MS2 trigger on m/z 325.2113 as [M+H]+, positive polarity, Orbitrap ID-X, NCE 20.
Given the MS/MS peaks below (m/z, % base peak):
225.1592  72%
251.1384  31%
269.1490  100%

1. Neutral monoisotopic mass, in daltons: 324.2049
2. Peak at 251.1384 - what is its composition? C13H19N2O3+
3. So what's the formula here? C17H28N2O4
4. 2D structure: C12COCC1CN(C(=O)C1CCCN(C(=O)OC(C)(C)C)C1)C2
